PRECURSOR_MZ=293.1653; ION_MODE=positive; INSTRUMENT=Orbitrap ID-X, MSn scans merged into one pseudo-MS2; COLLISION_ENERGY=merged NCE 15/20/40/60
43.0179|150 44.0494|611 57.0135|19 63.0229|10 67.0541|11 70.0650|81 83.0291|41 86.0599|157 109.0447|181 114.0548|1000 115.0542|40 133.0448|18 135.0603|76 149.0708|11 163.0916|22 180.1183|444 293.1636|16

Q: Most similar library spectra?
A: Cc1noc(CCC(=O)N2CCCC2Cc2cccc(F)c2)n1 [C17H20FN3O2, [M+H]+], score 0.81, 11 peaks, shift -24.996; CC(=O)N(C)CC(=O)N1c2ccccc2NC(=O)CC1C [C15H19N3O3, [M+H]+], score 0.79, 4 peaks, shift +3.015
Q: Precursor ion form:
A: [M+H]+
Q: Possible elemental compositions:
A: C11H22ClFN6 (+0.6 ppm), C19H20N2O (+1.6 ppm), C16H21FN2O2 (-2.3 ppm), C9H21FN8S (-4.7 ppm); 9 CHNOPSFCl formulas within 5 ppm
Q: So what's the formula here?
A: C16H21FN2O2
Q: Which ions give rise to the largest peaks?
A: 180.1183 C11H15FN+, 114.0548 C5H8NO2+, 44.0494 C2H6N+
Q: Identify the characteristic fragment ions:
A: 109.0447 = fluorobenzyl; 70.0650 = pyrrolinium (proline/pyrrolidine immonium)
Q: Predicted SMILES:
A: CC(=O)N(C)CC(=O)N1CCCC1Cc1cccc(F)c1
